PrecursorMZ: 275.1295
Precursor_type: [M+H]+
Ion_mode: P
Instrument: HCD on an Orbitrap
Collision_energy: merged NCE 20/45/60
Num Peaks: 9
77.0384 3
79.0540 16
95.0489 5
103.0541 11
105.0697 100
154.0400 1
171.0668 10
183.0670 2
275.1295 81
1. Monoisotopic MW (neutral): 274.1218
2. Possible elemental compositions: C14H23FS2 (-1.1 ppm), C17H14N4 (+1.4 ppm), C14H15FN4O (-2.8 ppm), C11H21F3O2S (+2.9 ppm); 10 CHNOPSFCl formulas within 5 ppm
3. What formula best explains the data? C17H14N4
4. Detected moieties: nitrile; benzene ring; pyrimidine
5. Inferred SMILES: N#Cc1ccc2ncnc(NCCc3ccccc3)c2c1
6. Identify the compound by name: Senexin A
